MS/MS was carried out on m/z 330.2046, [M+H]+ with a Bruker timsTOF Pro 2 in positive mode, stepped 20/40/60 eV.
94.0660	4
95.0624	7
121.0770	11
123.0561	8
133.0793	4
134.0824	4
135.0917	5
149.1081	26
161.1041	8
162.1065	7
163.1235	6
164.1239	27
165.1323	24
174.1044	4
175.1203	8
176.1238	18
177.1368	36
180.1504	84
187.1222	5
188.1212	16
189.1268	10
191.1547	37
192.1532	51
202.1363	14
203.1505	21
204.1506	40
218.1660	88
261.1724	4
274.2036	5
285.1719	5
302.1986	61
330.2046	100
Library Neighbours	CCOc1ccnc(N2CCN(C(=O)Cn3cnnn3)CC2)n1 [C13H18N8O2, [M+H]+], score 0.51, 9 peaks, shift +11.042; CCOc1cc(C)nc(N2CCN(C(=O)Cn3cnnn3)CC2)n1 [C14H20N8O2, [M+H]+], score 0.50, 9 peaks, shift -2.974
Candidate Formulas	C16H23N7O (+2.8 ppm), C16H31N3S2 (+4.2 ppm), C10H28ClN7O3 (+9.4 ppm); 23 CHNOPSFCl formulas within 10 ppm
Formula	C16H23N7O
Smiles	CC(C)c1cc(N2CC(n3cc(C(N)=O)nn3)C2)nc(C(C)C)n1
